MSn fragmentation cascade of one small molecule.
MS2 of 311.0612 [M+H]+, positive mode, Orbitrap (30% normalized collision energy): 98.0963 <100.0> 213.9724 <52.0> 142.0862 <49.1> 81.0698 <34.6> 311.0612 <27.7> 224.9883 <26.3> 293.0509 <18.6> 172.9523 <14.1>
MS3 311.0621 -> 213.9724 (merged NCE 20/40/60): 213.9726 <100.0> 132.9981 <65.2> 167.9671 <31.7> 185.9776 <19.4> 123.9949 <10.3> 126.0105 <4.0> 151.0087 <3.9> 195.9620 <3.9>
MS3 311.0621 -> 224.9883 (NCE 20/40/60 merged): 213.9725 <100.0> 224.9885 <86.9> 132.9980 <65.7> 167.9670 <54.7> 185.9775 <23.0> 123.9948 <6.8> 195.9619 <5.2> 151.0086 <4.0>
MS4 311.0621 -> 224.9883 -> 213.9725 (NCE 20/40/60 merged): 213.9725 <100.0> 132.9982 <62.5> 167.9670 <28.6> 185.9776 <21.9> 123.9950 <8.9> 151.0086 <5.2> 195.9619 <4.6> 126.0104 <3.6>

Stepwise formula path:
C14H16ClN2O2S+ -(C5H10O)-> C9H6ClN2OS+
State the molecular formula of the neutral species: C14H15ClN2O2S. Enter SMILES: c1(C(=O)N2CCC(CO)CC2)nc2cc(Cl)ccc2s1.
